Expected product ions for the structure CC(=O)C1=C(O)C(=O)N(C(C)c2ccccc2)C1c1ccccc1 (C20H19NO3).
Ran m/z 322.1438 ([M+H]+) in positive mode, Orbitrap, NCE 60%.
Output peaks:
105.070 100 C8H9+
131.049 78 C9H7O+
103.054 18 C8H7+
43.018 12 C2H3O+
79.054 7 C6H7+
173.060 6 C11H9O2+
172.076 4 C11H10NO+
95.049 3
